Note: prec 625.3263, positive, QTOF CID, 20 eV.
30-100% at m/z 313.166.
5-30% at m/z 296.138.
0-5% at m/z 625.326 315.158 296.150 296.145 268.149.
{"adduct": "[2M+H]+", "formula": "C17H20N4O2", "fragments": "313.166 C17H21N4O2+; 296.138 C17H18N3O2+", "groups": "amide; benzene ring; pyrazole", "smiles": "Cc1n[nH]c(C)c1CC(=O)N1CCc2ccccc2C1C(N)=O"}
